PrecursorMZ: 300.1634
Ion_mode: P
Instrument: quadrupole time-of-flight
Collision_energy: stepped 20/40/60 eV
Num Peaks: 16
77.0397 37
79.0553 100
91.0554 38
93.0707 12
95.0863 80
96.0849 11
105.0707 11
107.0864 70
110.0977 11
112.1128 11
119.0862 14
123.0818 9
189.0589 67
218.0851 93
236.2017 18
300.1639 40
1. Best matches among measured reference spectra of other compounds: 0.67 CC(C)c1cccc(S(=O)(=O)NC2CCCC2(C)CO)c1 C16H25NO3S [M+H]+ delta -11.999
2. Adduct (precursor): [M+H]+
3. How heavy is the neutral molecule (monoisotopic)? 299.1555
4. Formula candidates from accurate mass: C15H23ClFN3 (-1.1 ppm), C15H25NO3S (+2.0 ppm), C13H27F2NS2 (+2.8 ppm), C13H22FN5S (-6.3 ppm), C8H22FN7O2S (+7.2 ppm); 18 CHNOPSFCl formulas within 10 ppm
5. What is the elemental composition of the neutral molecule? C15H25NO3S
6. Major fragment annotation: 218.0851 C9H16NO3S+; 189.0589 C8H13O3S+; 107.0864 C8H11+; 95.0863 C7H11+; 79.0553 C6H7+
7. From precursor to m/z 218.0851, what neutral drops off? C6H10
8. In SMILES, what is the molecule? CC1=C(C)CN(S(=O)(=O)CC2CCC3(CCC3)O2)CC1
